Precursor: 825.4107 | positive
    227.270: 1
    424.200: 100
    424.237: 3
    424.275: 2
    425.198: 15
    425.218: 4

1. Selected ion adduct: [2M+Na]+
2. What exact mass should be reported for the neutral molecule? 401.2103
3. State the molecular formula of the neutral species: C25H27N3O2
4. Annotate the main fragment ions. 424.200 C25H27N3NaO2+
5. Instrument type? Bruker timsTOF Pro 2
6. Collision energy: 20 eV
7. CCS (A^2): 291.1
